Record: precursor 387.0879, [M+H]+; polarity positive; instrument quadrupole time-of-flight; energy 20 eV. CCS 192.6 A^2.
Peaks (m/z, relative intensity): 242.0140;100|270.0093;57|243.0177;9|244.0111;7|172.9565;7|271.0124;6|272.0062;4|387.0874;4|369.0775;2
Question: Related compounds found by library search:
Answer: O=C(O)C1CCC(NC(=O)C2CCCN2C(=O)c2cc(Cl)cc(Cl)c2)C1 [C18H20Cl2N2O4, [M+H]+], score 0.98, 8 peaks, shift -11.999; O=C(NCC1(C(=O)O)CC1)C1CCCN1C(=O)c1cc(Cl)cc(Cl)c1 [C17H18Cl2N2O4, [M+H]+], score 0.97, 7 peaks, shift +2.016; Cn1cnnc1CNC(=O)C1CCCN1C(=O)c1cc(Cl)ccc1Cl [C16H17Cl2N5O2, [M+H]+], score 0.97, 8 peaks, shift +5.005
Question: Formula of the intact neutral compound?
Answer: C17H20Cl2N2O4
Question: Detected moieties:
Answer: carboxylic acid; amide; benzene ring; pyrrolidine; aryl chloride
Question: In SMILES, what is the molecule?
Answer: c1(C(=O)N2CCCC2C(=O)NC(C)CCC(=O)O)cc(Cl)cc(Cl)c1
